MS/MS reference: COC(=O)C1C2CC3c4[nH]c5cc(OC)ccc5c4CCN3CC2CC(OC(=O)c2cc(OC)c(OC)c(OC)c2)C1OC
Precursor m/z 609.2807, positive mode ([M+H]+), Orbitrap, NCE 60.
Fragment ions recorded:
Ion m/z,norm. int. [%],ion
174.0914,100,C11H12NO+
195.0652,92,C10H11O4+
159.0678,16,C10H9NO+
152.0466,11,C8H8O3+
167.0705,9,C9H11O3+
139.0753,8,C8H11O2+
160.0757,8,C10H10NO+
143.0730,7,C10H9N+
131.0729,6,C9H9N+
79.0542,6,C6H7+
192.1017,5,C11H14NO2+
109.0648,5,C7H9O+
188.1068,4,C12H14NO+
124.0519,4,C7H8O2+
200.1071,4,C13H14NO+
91.0541,4,C7H7+
144.0808,4,C10H10N+
161.0835,3,C10H11NO+
185.0816,3,C9H13O4+
130.0652,3,C9H8N+
